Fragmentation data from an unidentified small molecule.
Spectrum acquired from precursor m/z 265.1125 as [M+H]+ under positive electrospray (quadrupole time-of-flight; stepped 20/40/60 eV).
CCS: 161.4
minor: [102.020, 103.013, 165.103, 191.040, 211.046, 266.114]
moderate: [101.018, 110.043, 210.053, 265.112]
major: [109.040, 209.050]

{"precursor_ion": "C12H17N4OS+", "formula": "C12H16N4OS", "smiles": "Cc1cc(C(=O)Nc2nccs2)nn1C(C)(C)C"}
